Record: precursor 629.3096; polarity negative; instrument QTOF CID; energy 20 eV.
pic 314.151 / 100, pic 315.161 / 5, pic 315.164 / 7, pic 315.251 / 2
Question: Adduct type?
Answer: [2M-H]-
Question: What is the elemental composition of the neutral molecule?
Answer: C17H21N3O3
Question: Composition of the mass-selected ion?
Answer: C34H41N6O6-
Question: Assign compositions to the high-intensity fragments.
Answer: 314.151 C17H20N3O3-
